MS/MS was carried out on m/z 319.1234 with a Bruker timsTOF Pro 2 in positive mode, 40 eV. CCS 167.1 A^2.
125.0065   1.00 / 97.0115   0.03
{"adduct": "[M+H]+", "formula": "C15H18N4O2S", "fragments": "125.0065 C6H5OS+; 97.0115 C5H5S+", "groups": "amide; methoxy; piperazine; thiophene; pyrimidine", "smiles": "COc1ccnc(N2CCN(C(=O)c3ccc(C)s3)CC2)n1"}
